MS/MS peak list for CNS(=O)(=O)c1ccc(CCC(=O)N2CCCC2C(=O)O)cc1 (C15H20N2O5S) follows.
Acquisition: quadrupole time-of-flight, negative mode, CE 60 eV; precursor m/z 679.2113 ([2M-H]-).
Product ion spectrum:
+++ (above 30% of base peak)	114.055 [C5H8NO2-], 224.039 [C10H10NO3S-]
++ (5-30%)	196.044 [C9H10NO2S-], 295.112 [C14H19N2O3S-]
+ (below 5%)	321.092 [C15H17N2O4S-]
CCS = 236.5
